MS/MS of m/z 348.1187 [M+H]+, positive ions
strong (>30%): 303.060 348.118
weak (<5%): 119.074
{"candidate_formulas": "C11H26ClN3O3S2 (+2.9 ppm), C17H18FN3O2S (+3.0 ppm), C12H23ClFNO7 (-9.5 ppm), C10H23FN3O5PS (+9.8 ppm); 79 CHNOPSFCl formulas within 10 ppm", "formula": "C17H18FN3O2S", "neutral_losses": "C2H7N (dimethylamine or ethylamine) to 303.060", "rdbe": "10", "smiles": "Cc1ccc(CN(C)C)cc1NS(=O)(=O)c1ccc(C#N)cc1F", "instrument": "Bruker timsTOF Pro 2", "collision_energy": "20 eV", "ccs": "183.0"}
